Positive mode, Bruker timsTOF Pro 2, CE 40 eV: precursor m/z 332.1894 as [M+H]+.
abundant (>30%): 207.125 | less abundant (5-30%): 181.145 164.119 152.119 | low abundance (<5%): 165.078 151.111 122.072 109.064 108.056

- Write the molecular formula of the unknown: C17H22FN5O
- Write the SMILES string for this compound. O=C(NCCc1nnc2n1CCCCC2)NCc1ccccc1F
- Molecule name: 1-[(2-fluorophenyl)methyl]-3-(2-{5H,6H,7H,8H,9H-[1,2,4]triazolo[4,3-a]azepin-3-yl}ethyl)urea
